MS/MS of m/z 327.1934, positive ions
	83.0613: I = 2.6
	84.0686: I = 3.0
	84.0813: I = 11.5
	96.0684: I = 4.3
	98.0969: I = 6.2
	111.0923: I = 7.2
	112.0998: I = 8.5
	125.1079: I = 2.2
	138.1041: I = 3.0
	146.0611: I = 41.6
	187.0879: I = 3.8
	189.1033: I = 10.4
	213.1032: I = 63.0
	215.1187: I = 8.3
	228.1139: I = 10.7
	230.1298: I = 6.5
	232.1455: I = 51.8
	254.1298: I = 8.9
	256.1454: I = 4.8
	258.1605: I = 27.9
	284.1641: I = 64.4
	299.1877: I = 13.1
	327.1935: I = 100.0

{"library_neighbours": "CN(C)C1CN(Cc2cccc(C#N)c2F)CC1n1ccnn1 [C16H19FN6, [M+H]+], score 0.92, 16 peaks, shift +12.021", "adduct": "[M+H]+", "candidate_formulas": "C14H31FN2OS2 (-0.2 ppm), C14H23FN6O2 (-1.6 ppm), C17H22N6O (+1.9 ppm), C14H28F2N2O2S (+6.6 ppm), C16H29F3OS (-9.2 ppm); 33 CHNOPSFCl formulas within 10 ppm", "formula": "C17H22N6O", "smiles": "c1c(CN2CC(N(C)C)C(n3ccnn3)C2)ccc(C#N)c1OC", "instrument": "Bruker timsTOF Pro 2", "collision_energy": "20 eV", "ccs": "185.0"}
